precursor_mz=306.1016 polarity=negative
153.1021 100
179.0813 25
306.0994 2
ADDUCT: [M-H]-
NEUTRAL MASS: 307.1088
FORMULA: C15H18ClN3O2
CLASS: Benzenoids > Benzene and substituted derivatives > N-phenylureas
SMILES: O=C(NNC(=O)C1C2CCCCC21)Nc1ccc(Cl)cc1
INSTRUMENT: Orbitrap ID-X
COLLISION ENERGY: NCE 20%
